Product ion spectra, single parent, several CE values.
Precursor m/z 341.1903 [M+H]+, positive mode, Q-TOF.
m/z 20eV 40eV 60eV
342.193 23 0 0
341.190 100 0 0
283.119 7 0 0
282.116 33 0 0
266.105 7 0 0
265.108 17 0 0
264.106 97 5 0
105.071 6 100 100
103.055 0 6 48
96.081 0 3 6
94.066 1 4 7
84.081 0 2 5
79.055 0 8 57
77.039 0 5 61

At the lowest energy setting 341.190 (C17H29N2O3S+) is the base peak; at the highest, 105.071 (C8H9+) is.
Question: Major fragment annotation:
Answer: 282.116 C14H20NO3S+, 264.106 C14H18NO2S+, 105.071 C8H9+, 103.055 C8H7+, 79.055 C6H7+, 77.039 C6H5+
Question: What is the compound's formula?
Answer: C17H28N2O3S
Question: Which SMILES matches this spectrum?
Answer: CCc1ccccc1S(=O)(=O)N1CCC(CO)(NC(C)C)CC1
